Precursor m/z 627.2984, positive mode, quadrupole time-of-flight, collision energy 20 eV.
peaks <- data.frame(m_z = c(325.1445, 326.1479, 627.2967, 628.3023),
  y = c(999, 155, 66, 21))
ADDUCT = [2M+Na]+
FORMULA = C16H19FN4O
